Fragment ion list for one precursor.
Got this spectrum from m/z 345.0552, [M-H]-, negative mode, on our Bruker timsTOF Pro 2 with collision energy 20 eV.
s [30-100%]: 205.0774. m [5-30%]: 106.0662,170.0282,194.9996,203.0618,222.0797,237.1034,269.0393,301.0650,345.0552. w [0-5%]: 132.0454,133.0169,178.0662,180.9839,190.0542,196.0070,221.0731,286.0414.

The [M-H]- assignment implies a neutral mass of 345.0552 + 1.0073 = 346.0625 Da.
Within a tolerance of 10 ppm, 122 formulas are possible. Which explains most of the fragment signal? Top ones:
C16H14N2O5S +0.4 ppm, 100%
C8H16ClFN6O4S -0.4 ppm, 99%
C10H20Cl2N4O3S -2.4 ppm, 99%
C10H15N6O4PS +3.4 ppm, 99%
Tied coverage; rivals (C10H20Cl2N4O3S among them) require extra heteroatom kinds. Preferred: C16H14N2O5S, +0.4 ppm, RDBE 11.
Product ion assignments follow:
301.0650 C15H13N2O3S-, loss of carbon dioxide (CO2)
269.0393 C14H9N2O2S-, loss of C2H4O3
194.9996 C8H5NO3S-, loss of C8H8NO2
170.0282 C7H8NO2S-, loss of C9H5NO3
106.0662 C7H8N-, loss of C9H5NO5S
Q: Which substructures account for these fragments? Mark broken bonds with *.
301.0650 *c1ccccc1N(C)S(=O)(=O)c1ccc(C#N)cc1OC
269.0393 *c1ccccc1N(C)S(=O)(=O)c1ccc(C#N)cc1*
194.9996 *S(=O)(=O)c1ccc(C#N)cc1OC
170.0282 *c1ccccc1N(C)S(*)(=O)=O
Conclusion: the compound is C(#N)c1ccc(S(=O)(=O)N(C)c2ccccc2C(=O)O)c(OC)c1, formula C16H14N2O5S.
